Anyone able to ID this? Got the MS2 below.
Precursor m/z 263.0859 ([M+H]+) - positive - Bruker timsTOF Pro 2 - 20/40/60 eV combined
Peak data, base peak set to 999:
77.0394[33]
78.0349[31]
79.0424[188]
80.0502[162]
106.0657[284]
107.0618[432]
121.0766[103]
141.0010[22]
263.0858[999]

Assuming [M+H]+, what neutral mass results? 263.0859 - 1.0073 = 262.0786 Da.
Elemental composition C13H14N2O2S (+3.9 ppm, RDBE 8), picked from 33 formulas within 10 ppm.
Peak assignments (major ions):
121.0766 C7H9N2+, loss of C6H6O2S
107.0618 C6H7N2+, loss of C7H8O2S
106.0657 C7H8N+, loss of C6H7NO2S
80.0502 C5H6N+, loss of C8H9NO2S
79.0424 C5H5N+, loss of C8H10NO2S
Which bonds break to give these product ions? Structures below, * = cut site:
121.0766 *NC(C)c1cccnc1
107.0618 *NC(*)c1cccnc1
106.0657 *C(C)c1cccnc1
80.0502 *c1cccnc1
Structure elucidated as CC(NS(=O)(=O)c1ccccc1)c1cccnc1; its formula is C13H14N2O2S.
